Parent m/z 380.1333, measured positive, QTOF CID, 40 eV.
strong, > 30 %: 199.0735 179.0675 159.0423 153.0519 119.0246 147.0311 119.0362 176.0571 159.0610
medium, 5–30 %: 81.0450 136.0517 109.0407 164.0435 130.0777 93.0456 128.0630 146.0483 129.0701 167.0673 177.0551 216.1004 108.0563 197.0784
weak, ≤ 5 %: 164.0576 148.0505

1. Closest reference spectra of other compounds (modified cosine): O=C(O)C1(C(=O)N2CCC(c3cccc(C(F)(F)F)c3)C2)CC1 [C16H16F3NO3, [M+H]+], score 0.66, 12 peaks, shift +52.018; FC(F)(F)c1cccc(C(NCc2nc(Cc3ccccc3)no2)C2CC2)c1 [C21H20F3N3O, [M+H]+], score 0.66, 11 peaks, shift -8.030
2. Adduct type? [M+H]+
3. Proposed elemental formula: C17H16F3N5O2
4. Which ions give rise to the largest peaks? 216.1004 C11H13F3N+; 199.0735 C11H10F3+; 176.0571 C7H6N5O+; 159.0423 C8H6F3+; 129.0701 C10H9+
5. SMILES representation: O=C(NCC(CO)Cc1ccc(C(F)(F)F)cc1)c1ccc2[nH]nnc2n1
